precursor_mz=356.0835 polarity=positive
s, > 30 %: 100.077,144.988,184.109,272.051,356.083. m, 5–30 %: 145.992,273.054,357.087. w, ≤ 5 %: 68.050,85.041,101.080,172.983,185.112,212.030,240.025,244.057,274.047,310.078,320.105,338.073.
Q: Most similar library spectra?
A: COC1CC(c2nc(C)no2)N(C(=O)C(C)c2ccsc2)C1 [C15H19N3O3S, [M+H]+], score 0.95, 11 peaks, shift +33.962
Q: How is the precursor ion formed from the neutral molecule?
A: [M+H]+
Q: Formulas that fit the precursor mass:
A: C15H18ClN3O3S (+1.4 ppm), C16H16F2NO4P (-6.4 ppm), C8H18ClF3N5O3P (-7.2 ppm), C13H11F2N5O5 (+9.6 ppm); 120 CHNOPSFCl formulas within 10 ppm
Q: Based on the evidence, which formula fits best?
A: C15H18ClN3O3S
Q: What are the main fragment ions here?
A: 272.051 C12H15ClNO2S+, 144.988 C6H6ClS+, 100.077 C5H10NO+
Q: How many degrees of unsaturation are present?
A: 8
Q: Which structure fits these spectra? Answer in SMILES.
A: COC1CC(c2nnc(C)o2)N(C(=O)C(C)c2ccc(Cl)s2)C1
Q: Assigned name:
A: 2-(5-chlorothiophen-2-yl)-1-[(2R,4R)-4-methoxy-2-(5-methyl-1,3,4-oxadiazol-2-yl)pyrrolidin-1-yl]propan-1-one
Q: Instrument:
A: Bruker timsTOF Pro 2
Q: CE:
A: 20 eV
Q: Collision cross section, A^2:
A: 175.6
